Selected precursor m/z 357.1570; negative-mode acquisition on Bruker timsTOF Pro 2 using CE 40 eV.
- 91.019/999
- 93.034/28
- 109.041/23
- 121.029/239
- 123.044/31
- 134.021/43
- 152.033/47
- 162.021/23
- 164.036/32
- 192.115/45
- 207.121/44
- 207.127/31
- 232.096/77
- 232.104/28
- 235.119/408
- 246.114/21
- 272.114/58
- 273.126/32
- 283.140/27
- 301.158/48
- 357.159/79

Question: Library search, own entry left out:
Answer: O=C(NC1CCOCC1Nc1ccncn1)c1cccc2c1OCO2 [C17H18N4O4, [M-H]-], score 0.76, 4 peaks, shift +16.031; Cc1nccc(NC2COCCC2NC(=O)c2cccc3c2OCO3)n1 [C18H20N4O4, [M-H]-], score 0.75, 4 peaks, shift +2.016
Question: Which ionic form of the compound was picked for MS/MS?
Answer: [M-H]-
Question: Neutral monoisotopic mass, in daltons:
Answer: 358.1641
Question: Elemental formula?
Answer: C18H22N4O4
Question: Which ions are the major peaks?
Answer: 207.127 C10H15N4O-; 192.115 C10H14N3O-; 164.036 C8H6NO3-; 121.029 C7H5O2-; 91.019 C6H3O-
Question: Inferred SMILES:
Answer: Cn1c(CC2CCCCC2NC(=O)c2cccc3c2OCO3)n[nH]c1=O
